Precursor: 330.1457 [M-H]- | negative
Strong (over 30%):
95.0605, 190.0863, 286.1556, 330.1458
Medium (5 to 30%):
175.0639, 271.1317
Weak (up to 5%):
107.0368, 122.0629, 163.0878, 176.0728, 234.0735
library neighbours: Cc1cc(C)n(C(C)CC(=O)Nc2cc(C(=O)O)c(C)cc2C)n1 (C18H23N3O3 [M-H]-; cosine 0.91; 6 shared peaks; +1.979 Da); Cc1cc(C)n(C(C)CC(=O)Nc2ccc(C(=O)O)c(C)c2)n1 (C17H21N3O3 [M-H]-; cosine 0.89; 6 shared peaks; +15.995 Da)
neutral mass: 331.1532
formula: C17H21N3O4
precursor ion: C17H20N3O4-
fragments: 286.1556 C16H20N3O2-, 190.0863 C11H12NO2-, 95.0605 C5H7N2-
rdbe: 9
smiles: COc1cc(C(=O)O)ccc1NC(=O)CC(C)n1nc(C)cc1C
instrument: Bruker timsTOF Pro 2
collision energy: 20 eV
ccs: 212.0
